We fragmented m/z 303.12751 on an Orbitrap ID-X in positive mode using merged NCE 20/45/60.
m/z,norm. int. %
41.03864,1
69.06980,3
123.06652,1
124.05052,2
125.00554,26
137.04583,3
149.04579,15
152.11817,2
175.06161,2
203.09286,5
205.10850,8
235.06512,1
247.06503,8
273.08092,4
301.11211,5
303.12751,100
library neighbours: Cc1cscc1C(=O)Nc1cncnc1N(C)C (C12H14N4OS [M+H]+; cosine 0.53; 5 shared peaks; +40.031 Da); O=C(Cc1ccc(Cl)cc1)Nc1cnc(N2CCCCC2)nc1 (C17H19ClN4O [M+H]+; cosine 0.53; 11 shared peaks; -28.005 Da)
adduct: [M+H]+
candidate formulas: C9H17F3N4O4 (+0.1 ppm), C15H18N4OS (+0.3 ppm), C10H18F4N4S (+4.6 ppm); 19 CHNOPSFCl formulas within 5 ppm
formula: C15H18N4OS
fragments: 247.06503 C11H11N4OS+; 205.10850 C10H13N4O+; 203.09286 C10H11N4O+; 149.04579 C6H5N4O+; 125.00554 C6H5OS+
rdbe: 9
groups: amide; piperidine; thiophene; pyrimidine
smiles: Cc1ccsc1C(=O)Nc1cnc(N2CCCCC2)nc1
name: 3-METHYL-N-[2-(PIPERIDIN-1-YL)PYRIMIDIN-5-YL]THIOPHENE-2-CARBOXAMIDE
